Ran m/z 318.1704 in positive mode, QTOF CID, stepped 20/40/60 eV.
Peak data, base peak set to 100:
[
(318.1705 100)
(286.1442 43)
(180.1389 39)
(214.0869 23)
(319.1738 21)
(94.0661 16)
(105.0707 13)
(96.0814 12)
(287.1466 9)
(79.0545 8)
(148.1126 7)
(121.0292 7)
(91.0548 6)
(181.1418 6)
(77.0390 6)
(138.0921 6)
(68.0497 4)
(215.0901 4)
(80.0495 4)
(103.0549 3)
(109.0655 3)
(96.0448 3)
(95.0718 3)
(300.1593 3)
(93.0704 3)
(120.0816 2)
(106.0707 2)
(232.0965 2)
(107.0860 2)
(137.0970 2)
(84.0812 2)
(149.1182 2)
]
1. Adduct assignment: [M+H]+
2. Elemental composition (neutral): C18H23NO4
3. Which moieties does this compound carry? carboxylic acid, methoxy, tertiary amine, benzene ring, pyrrolidine
4. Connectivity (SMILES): COC1C2CC3CN(CCOc4ccccc4C(=O)O)C1C3C2
